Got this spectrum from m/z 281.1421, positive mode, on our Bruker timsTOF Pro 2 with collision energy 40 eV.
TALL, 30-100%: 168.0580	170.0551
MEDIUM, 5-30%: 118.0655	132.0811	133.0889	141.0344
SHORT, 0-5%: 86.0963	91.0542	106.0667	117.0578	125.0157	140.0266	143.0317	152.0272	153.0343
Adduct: [M+H]+
Candidate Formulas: C12H24O5S (+1.4 ppm), C11H22FN2O3P (-1.4 ppm), C15H21ClN2O (+2.1 ppm), C14H26Cl2O (-4.5 ppm), C10H21FN4O2S (-7.5 ppm); 21 CHNOPSFCl formulas within 10 ppm
Formula: C15H21ClN2O
Fragments: 168.0580 C9H11ClN+, 141.0344 C10H5O+, 133.0889 C9H11N+, 132.0811 C9H10N+, 118.0655 C8H8N+, 106.0667 C7H8N+
Smiles: Cc1cc(Cl)ccc1NC(C)C(=O)NC1CCCC1
Name: 2-[(4-chloro-2-methylphenyl)amino]-N-cyclopentylpropanamide
